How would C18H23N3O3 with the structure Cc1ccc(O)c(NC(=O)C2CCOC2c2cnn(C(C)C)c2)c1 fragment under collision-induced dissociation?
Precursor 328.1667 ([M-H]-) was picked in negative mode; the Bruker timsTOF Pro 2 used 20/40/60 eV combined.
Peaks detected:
moz: [121.053, 122.062, 148.040, 149.108, 211.087, 253.134, 298.156, 310.155, 328.166]
y: [0.07, 0.68, 0.17, 0.05, 0.06, 0.05, 0.20, 0.05, 1.00]
CCS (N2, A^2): 193.7
